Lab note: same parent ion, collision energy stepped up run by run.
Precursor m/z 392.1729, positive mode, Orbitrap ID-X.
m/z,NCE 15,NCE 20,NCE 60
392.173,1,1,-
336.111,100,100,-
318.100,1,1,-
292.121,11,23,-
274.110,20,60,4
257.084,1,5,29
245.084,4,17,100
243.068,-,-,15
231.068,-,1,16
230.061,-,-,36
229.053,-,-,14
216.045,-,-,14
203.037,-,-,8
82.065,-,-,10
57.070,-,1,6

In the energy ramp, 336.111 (C16H19ClN3O3+) starts as the base peak and 245.084 (C14H14ClN2+) ends as it.
Adduct: [M+H]+
Formula: C20H26ClN3O3
Smiles: CC(C)(C)OC(=O)N1CCC(C(C)(O)c2ccc3cnc(Cl)cc3n2)CC1
